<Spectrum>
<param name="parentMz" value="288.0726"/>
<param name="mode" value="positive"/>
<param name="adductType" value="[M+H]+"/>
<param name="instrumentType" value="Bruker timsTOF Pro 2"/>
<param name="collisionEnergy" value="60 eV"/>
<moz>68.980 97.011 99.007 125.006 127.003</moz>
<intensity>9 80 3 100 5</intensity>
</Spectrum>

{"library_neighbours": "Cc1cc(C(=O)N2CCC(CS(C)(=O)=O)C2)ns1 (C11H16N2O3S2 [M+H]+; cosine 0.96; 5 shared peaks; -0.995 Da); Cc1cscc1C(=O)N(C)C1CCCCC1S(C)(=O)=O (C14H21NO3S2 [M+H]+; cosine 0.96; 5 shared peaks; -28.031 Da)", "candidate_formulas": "C12H17NO3S2 (+1.2 ppm), C7H9F4N5O3 (+4.1 ppm), C15H11ClFN3 (+9.7 ppm), C10H16F3NOS2 (+9.7 ppm); 37 CHNOPSFCl formulas within 10 ppm", "formula": "C12H17NO3S2", "fragments": "125.006 C6H5OS+, 97.011 C5H5S+", "smiles": "Cc1cscc1C(=O)N1CCS(=O)(=O)C(C)C1C"}
